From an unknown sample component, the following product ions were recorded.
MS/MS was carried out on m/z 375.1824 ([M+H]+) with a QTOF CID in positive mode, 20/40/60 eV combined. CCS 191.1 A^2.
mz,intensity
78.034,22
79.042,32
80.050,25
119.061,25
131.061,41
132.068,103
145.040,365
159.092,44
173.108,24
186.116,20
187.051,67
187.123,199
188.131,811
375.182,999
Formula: C22H22N4O2
Smiles: Cc1onc(-c2ccncc2)c1C(=O)N1CC2CCCCN2c2ccccc21
Name: 4-(4-{5H,6H,6aH,7H,8H,9H,10H-pyrido[1,2-a]quinoxaline-5-carbonyl}-5-methyl-1,2-oxazol-3-yl)pyridine
